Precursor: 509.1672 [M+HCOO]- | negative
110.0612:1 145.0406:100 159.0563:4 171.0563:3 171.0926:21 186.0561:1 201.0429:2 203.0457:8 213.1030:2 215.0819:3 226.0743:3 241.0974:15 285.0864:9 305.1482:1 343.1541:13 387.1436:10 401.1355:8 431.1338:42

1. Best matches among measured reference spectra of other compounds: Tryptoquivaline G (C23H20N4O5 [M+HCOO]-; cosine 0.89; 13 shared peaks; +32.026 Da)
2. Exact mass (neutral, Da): 464.1696
3. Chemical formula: C24H24N4O6
4. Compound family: Carboxylic acids and derivatives / Amino acids, peptides, and analogues
5. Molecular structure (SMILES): COC(=O)C(CC1(O)c2ccccc2N2C(=O)C(C)(C)N(O)C21)n1cnc2ccccc2c1=O
6. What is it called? Tryptoquivaline R
7. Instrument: Orbitrap ID-X
8. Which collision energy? NCE 20%
